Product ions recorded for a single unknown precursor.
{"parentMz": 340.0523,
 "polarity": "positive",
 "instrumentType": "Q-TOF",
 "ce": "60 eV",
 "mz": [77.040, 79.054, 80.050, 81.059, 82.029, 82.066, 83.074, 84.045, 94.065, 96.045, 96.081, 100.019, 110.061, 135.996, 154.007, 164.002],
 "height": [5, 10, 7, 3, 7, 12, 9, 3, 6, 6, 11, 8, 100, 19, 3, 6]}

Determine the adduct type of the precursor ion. [M+H]+
Composition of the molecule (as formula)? C14H14ClN3O3S
Common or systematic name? 2-{[(4aR,7aS)-5-oxo-octahydro-1H-pyrrolo[3,4-b]pyridin-1-yl]sulfonyl}-6-chlorobenzonitrile
Proposed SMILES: N#Cc1c(Cl)cccc1S(=O)(=O)N1CCCC2C(=O)NCC21
